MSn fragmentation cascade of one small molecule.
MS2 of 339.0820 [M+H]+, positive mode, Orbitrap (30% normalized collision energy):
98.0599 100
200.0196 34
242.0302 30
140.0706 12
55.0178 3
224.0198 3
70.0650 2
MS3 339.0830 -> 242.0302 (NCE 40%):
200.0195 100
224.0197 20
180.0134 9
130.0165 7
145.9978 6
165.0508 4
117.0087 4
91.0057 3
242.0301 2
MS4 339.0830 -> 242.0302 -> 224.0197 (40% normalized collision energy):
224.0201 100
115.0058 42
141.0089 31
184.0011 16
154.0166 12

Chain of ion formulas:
C12H15ClF3N4O2+ -(C5H7NO)-> C7H8ClF3N3O+ -(H2O)-> C7H6ClF3N3+
FORMULA	C12H14ClF3N4O2
SMILES	O=C(CC1CCCC(=O)N1)Nc1nn(CC(F)(F)F)cc1Cl
